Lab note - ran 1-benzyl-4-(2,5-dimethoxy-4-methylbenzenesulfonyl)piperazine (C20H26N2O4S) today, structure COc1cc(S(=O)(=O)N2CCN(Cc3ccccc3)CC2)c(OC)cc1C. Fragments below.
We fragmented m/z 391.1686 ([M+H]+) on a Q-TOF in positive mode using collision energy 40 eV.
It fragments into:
intense, 30-100%: 91.0544 [C7H7+] / 134.0969 [C9H12N+]. moderate, 5-30%: 83.0606 [C4H7N2+] / 120.0811 [C8H10N+] / 175.1236 [C11H15N2+] / 242.1311. faint, 0-5%: 84.0679 [C4H8N2+] / 104.0626 [C8H8+] / 123.0815 [C8H11O+] / 131.0733 [C9H9N+] / 132.0810 [C9H10N+] / 146.0969 [C10H12N+] / 152.0838 [C9H12O2+] / 169.0324 [C8H9O2S+] / 199.0429 [C9H11O3S+] / 227.1068.
Collision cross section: 193.6
